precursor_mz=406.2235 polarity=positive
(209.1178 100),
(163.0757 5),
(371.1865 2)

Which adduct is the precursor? [M+NH4]+
Formula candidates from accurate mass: C16H34Cl2N2O4 (+0.3 ppm), C22H28O6 (+2.8 ppm), C11H27F2N8O3P (-3.9 ppm); 43 CHNOPSFCl formulas within 5 ppm
What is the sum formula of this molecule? C22H28O6
Can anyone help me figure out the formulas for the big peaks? 209.1178 C12H17O3+, 163.0757 C10H11O2+
Groups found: alcohol, methoxy, benzene ring
Tentative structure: COc1cc(C=CCO)ccc1OC(C)Cc1cc(OC)c(OC)c(OC)c1
Instrument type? Orbitrap ID-X
CE: NCE 15
